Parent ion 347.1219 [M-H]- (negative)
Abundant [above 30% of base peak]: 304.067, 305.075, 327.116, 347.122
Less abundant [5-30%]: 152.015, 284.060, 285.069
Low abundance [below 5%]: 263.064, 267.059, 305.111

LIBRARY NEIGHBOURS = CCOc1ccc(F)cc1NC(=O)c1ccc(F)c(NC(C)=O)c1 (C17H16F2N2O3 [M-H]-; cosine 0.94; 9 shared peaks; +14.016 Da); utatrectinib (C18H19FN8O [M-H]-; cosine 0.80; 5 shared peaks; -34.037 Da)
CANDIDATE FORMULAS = C18H18F2N2O3 (+1.8 ppm), C9H23F2N6O2PS (-4.9 ppm), C14H25N2O4PS (+5.5 ppm); 85 CHNOPSFCl formulas within 10 ppm
FORMULA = C18H18F2N2O3
SMILES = CC(=O)Nc1cc(C(=O)Nc2cc(F)ccc2OC(C)C)ccc1F
INSTRUMENT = Bruker timsTOF Pro 2
COLLISION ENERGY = 20 eV
CCS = 181.1
